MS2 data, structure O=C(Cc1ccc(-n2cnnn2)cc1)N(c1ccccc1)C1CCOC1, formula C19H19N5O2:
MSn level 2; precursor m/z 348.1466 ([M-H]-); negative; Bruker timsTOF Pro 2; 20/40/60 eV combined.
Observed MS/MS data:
       m/e        int        Ion
   102.035       0.04     C7H4N-
   106.066       0.06     C7H8N-
   116.051       0.04     C8H6N-
   128.038       0.04
   129.046       1.00
   130.030       0.05    C8H4NO-
   134.061       0.24    C8H8NO-
   157.041       0.41
   162.092       0.37  C10H12NO-
   185.047       0.77   C9H5N4O-
   249.091       0.03  C17H13O2-
   293.130       0.04
